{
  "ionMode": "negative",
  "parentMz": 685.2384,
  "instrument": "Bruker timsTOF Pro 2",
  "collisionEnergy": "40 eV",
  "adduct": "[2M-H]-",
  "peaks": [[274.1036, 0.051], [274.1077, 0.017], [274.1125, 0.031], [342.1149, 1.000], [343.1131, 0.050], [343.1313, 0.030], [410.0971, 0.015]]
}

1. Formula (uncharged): C16H19F2NO5
